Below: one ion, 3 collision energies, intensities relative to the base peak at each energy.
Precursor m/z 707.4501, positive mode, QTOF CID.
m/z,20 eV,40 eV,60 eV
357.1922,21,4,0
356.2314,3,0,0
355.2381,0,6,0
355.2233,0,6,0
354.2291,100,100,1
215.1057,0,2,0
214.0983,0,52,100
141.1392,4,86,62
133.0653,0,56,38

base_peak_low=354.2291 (C20H28N5O+); base_peak_high=214.0983 (C12H12N3O+)
Precursor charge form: [2M+H]+
Which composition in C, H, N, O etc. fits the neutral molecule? C20H27N5O
Structure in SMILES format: Cc1nn(-c2ccccc2)c(C)c1NC(=O)N1CC2CCCN2CC1C
